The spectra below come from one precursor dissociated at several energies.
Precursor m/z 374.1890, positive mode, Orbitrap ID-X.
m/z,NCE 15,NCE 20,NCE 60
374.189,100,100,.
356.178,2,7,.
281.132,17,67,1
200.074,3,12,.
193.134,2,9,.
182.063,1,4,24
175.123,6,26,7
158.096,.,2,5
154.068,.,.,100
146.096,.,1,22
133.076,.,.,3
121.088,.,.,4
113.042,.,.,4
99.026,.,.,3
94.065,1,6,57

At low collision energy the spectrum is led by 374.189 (C20H28N3O2S+); at high energy, 154.068 (C8H12NS+) takes over.
Ion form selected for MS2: [M+H]+. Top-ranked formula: C20H27N3O2S. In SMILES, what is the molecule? Cc1sc(CC(=O)N2CCC(O)(Cc3ccncc3)CC2)nc1C(C)C.
